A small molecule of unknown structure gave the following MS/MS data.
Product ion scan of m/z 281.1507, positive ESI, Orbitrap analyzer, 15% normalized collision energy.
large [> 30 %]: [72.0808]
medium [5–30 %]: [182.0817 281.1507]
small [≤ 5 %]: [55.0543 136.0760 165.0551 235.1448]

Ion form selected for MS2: [M+H]+. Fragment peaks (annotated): 182.0817 C9H12NO3+, 136.0760 C8H10NO+, 72.0808 C4H10N+, 55.0543 C4H7+. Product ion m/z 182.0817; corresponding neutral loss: C5H9NO. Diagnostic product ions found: 136.0760 = tyrosine immonium; 72.0808 = valine immonium. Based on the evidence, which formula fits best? C14H20N2O4. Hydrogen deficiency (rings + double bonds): 6. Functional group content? carboxylic acid, amide, phenol, primary amine, benzene ring. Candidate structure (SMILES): CC(C)C(N)C(=O)NC(Cc1ccc(O)cc1)C(=O)O. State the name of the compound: Val-Tyr.
